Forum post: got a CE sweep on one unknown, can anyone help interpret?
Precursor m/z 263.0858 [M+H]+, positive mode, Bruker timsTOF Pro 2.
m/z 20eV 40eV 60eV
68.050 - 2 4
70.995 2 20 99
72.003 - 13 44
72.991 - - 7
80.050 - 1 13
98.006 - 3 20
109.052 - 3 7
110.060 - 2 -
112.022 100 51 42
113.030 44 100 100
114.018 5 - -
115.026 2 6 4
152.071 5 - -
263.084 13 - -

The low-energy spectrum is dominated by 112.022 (C5H6NS+), the high-energy spectrum by 113.030 (C5H7NS+).
{"fragments": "113.030 C5H7NS+, 112.022 C5H6NS+, 98.006 C4H4NS+, 80.050 C5H6N+", "formula": "C13H14N2O2S", "smiles": "CC(=O)Nc1ccc(OCc2cnc(C)s2)cc1"}
